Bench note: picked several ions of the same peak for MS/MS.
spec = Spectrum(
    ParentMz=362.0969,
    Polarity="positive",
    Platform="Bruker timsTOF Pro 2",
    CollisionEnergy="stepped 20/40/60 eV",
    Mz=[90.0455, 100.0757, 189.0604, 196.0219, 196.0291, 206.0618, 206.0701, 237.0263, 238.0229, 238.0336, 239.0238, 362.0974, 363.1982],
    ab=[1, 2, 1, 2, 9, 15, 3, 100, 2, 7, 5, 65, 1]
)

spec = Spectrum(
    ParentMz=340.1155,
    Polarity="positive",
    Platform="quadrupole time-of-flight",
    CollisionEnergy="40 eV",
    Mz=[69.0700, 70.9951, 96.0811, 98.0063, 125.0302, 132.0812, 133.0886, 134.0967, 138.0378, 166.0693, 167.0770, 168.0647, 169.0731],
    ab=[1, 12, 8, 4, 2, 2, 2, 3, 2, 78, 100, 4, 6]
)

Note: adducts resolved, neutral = 339.1077 from 362.0969 as [M+Na]+, 339.1082 from 340.1155 as [M+H]+.
1. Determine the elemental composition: C15H21N3O2S2
2. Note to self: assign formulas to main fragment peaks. from the [M+H]+ precursor, 167.0770 C9H13NS+, 166.0693 C9H12NS+, 98.0063 C4H4NS+
3. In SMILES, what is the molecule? CC(C)c1noc(CS(=O)Cc2csc(C3CCCC3)n2)n1
